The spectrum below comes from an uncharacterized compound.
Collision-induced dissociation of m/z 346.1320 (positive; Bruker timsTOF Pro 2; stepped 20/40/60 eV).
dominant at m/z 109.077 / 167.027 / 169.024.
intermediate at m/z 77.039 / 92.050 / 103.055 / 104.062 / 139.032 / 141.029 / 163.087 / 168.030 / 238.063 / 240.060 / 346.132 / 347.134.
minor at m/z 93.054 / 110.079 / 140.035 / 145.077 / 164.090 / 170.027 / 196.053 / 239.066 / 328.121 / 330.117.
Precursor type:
[M+H]+
Computed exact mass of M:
345.1244
Precursor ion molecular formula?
C18H21ClN3O2+
Top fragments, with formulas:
238.063 C12H13ClNO2+, 167.027 C9H8ClO+, 139.032 C8H8Cl+, 109.077 C6H9N2+, 92.050 C6H6N+
Formula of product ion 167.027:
C9H8ClO+
Loss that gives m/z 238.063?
C6H8N2
Indicative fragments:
77.039 = phenyl
What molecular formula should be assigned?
C18H20ClN3O2
Unsaturation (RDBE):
10
Which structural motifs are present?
amide; benzene ring; pyridine; aryl chloride
Any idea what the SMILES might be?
Cc1cc(Cl)c(C(=O)NCCC(=O)NCc2ccccn2)cc1C
